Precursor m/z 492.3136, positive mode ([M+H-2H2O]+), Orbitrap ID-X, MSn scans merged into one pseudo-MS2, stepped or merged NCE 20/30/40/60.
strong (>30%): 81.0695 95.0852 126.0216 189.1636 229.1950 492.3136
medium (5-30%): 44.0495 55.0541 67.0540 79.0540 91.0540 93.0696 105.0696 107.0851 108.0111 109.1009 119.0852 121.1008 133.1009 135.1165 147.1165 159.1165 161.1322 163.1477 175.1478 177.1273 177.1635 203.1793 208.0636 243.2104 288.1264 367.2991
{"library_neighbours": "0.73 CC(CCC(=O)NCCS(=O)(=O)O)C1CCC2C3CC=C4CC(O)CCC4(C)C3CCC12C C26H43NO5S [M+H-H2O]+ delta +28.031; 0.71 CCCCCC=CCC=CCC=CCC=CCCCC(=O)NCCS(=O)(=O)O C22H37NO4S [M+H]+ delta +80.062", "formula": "C28H49NO6S", "smiles": "CCC1C(O)C2C3CCC(C(C)CCC(=O)NCCS(=O)(=O)O)C3(C)CCC2C2(C)CCC(O)CC12", "name": "Tauro-Obeticholic acid"}
